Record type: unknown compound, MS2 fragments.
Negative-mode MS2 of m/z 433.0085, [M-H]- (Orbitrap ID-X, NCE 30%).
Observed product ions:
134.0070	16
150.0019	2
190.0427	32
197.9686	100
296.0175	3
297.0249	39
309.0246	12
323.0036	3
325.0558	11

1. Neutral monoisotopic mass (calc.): 434.0162
2. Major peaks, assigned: 197.9686 C7H4NO2S2-; 190.0427 C11H9ClN-; 134.0070 C7H4NS-
3. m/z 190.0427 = C11H9ClN-
4. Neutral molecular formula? C19H15ClN2O4S2
5. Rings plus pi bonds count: 13
6. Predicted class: Organoheterocyclic compounds / Benzothiazoles
7. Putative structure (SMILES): O=C(O)CCCc1cc2cc(Cl)ccc2n1S(=O)(=O)c1ccc2ncsc2c1
8. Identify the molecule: Lanifibranor
